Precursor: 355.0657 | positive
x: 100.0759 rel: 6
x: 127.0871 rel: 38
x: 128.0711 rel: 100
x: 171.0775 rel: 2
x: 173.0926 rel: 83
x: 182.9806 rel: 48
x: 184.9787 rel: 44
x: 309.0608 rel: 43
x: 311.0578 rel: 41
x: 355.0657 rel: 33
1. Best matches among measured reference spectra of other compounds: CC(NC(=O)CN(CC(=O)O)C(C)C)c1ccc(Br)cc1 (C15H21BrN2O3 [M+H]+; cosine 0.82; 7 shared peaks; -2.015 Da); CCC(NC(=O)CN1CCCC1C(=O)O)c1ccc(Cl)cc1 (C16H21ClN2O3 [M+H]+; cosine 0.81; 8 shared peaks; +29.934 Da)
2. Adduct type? [M+H]+
3. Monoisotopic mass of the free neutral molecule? 354.0579
4. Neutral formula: C15H19BrN2O3
5. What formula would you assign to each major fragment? 182.9806 C8H8Br+; 173.0926 C7H13N2O3+; 128.0711 C6H10NO2+
6. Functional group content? carboxylic acid, amide, tertiary amine, benzene ring, pyrrolidine, aryl bromide
7. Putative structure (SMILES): CC(NC(=O)CN1CCCC1C(=O)O)c1ccc(Br)cc1
8. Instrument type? Bruker timsTOF Pro 2
9. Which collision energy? 20 eV
10. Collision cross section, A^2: 180.2
